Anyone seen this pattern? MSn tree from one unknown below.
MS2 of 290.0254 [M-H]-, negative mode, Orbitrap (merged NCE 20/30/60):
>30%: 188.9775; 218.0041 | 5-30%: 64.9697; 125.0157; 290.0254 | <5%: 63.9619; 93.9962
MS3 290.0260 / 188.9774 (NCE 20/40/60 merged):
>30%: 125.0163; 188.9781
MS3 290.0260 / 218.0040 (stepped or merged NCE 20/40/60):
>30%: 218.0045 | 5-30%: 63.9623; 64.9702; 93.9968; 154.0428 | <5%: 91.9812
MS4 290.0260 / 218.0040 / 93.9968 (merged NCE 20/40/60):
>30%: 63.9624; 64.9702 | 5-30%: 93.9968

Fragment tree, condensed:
C11H13ClNO4S-, minus C4H7NO2 gives C7H6ClO2S-
C11H13ClNO4S-, minus C3H4O2 gives C8H9ClNO2S-, minus C7H5Cl gives CH4NO2S-
1. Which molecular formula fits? C11H14ClNO4S
2. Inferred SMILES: Cc1ccc(Cl)cc1S(=O)(=O)N(C)C(C)C(=O)O
